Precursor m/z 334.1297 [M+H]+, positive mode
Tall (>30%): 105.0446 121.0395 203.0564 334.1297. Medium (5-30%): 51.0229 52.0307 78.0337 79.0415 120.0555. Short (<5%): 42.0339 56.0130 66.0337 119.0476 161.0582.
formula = C18H15N5O2
fragments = 120.0555 C6H6N3+; 79.0415 C5H5N+; 78.0337 C5H4N+
smiles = Cc1ccc(-c2nnc(Cc3nc(-c4ccncc4)no3)o2)cc1C
instrument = Orbitrap ID-X, MSn scans merged into one pseudo-MS2
collision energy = NCE 20/40/45/60 merged
